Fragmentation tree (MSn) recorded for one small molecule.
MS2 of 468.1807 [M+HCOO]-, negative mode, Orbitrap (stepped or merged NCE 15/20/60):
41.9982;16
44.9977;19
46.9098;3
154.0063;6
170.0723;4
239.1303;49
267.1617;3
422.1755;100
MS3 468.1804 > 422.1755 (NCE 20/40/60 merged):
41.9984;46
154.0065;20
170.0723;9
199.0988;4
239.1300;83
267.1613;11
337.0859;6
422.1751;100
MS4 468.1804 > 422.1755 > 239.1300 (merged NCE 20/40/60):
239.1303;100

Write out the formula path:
C24H27ClN5O3- -(CH2O2)-> C23H25ClN5O- -(C9H10ClNO)-> C14H15N4-
Molecular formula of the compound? C23H26ClN5O. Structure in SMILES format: C1CCC(NC2=Nc3ncccc3NC23CCN(C(=O)c2ccccc2Cl)CC3)C1. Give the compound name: 1-(2-CHLOROBENZOYL)-N-CYCLOPENTYL-1'H-SPIRO[PIPERIDINE-4,2'-PYRIDO[2,3-B]PYRAZIN]-3'-AMINE.
